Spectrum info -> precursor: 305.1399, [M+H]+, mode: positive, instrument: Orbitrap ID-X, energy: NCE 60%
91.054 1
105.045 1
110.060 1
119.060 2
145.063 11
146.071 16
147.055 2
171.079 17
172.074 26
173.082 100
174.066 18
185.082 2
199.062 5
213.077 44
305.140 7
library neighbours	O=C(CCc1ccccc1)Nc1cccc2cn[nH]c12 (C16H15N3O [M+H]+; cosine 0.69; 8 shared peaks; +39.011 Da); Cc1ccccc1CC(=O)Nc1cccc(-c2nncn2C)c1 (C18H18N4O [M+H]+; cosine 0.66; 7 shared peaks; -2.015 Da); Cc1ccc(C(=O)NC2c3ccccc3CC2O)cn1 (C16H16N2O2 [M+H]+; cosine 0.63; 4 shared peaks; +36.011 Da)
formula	C18H16N4O
fragments	213.077 C11H9N4O+; 199.062 C10H7N4O+; 173.082 C9H9N4+; 172.074 C9H8N4+
neutral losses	C7H8 (toluene) to 213.077
groups	amide, benzene ring, pyridine, pyrimidine
smiles	O=C(CCc1ccccc1)Nc1cnc(-c2cccnc2)nc1
name	3-PHENYL-N-[2-(PYRIDIN-3-YL)PYRIMIDIN-5-YL]PROPANAMIDE
